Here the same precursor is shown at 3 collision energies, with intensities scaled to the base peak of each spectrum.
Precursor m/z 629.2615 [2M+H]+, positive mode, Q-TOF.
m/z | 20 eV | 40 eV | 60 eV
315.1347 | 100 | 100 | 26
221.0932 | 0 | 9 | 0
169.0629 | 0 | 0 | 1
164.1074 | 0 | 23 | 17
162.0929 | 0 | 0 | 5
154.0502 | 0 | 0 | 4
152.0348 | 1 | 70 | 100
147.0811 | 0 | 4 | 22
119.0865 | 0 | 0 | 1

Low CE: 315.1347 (C17H19N2O4+) most intense. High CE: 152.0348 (C7H6NO3+) most intense.
Fragments	315.1347 C17H19N2O4+; 164.1074 C10H14NO+; 152.0348 C7H6NO3+; 147.0811 C10H11O+
Formula	C17H18N2O4
Smiles	c1cc(O)ccc1C1CCCN1C(=O)c1c[nH]c(=O)cc1OC
